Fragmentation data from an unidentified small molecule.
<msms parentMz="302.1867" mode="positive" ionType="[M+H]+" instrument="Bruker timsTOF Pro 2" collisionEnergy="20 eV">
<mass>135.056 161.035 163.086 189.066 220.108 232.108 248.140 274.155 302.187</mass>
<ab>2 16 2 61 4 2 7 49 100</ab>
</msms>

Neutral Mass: 301.1790
Precursor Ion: C17H24N3O2+
Fragments: 274.155 C15H20N3O2+; 248.140 C13H18N3O2+; 220.108 C11H14N3O2+; 189.066 C10H9N2O2+; 161.035 C8H5N2O2+
Neutral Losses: C2H4 (ethylene) to 274.155
Formula: C17H23N3O2
Rdbe: 8
Groups: amide; benzene ring; imidazole
Smiles: CCCN(CC1CC1)C(=O)c1ccc2[nH]c(OCC)nc2c1
